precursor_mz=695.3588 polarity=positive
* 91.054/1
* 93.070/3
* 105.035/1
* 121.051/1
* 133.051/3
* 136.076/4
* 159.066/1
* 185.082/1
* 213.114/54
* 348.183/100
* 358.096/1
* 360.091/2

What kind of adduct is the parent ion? [2M+H]+
Best-fit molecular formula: C20H21N5O
Connectivity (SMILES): CN(C(=O)c1ccccc1)C1CC2CCC(C1)N2c1cnc(C#N)cn1
Instrument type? Bruker timsTOF Pro 2
Which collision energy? 20/40/60 eV combined
CCS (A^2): 246.5
